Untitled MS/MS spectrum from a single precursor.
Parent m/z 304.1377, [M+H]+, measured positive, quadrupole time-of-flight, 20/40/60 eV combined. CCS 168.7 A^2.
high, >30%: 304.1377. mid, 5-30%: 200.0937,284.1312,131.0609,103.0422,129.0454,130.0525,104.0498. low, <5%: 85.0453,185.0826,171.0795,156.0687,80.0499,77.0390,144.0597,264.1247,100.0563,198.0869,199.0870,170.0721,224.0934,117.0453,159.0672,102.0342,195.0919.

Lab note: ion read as [M+H]+, so M = 304.1377 - 1.0073 = 303.1304 Da.
At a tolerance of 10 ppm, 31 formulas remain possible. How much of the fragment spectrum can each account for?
C12H16F3N5O -0.9 ppm, 45%
C15H15F2N5 +2.9 ppm, 93%
C12H19F2N5S -8.2 ppm, 47%
C10H18FN7OS +8.8 ppm, 51%
C14H17N5O3 -9.0 ppm, 73%
Second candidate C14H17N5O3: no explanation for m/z 284.1312. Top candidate C15H15F2N5: C15H15FN5+.
Fragments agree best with C15H15F2N5, which has 10 rings plus double bonds and a +2.9 ppm error.
Fragment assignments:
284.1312 C15H15FN5+, loss of hydrogen fluoride (FH)
200.0937 C10H10N5+, loss of C5H6F2
185.0826 C10H9N4+, loss of C5H7F2N
85.0453 C5H6F+, loss of C10H10FN5
Fragment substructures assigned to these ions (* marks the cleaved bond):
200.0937 *Nc1nn2c(C)nnc2c2ccccc12
185.0826 *c1nn2c(C)nnc2c2ccccc12
The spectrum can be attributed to N-(3,3-difluorocyclopentyl)-3-methyl-[1,2,4]triazolo[3,4-a]phthalazin-6-amine, C15H15F2N5, Cc1nnc2c3ccccc3c(NC3CCC(F)(F)C3)nn12.
Closely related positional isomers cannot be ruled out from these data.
